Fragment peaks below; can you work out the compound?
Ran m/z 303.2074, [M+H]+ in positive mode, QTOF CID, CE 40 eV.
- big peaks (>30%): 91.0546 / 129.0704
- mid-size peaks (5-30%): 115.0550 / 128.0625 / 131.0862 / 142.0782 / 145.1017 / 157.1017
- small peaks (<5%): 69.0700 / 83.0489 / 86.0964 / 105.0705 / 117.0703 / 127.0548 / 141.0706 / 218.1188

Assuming [M+H]+, what neutral mass results? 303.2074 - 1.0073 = 302.2001 Da.
Neutral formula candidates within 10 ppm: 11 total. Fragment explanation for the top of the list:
C18H26N2O2 +2.3 ppm, 99%
C8H24F2N8O2 +3.6 ppm, 47%
C11H23FN8O +7.4 ppm, 45%
C13H24F2N6 -9.7 ppm, 38%
Formula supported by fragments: C18H26N2O2, +2.3 ppm, RDBE 7.
Which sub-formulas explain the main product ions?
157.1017 C12H13+, loss of C6H14N2O2
142.0782 C11H10+, loss of C7H17N2O2
131.0862 C10H11+, loss of C8H16N2O2
129.0704 C10H9+, loss of C8H18N2O2
128.0625 C10H8+, loss of C8H19N2O2
115.0550 C9H7+, loss of C9H20N2O2
91.0546 C7H7+, loss of C11H20N2O2
Taken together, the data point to O=C(NCC1CCC1)NCC1(c2ccccc2)CCOCC1 (C18H26N2O2).
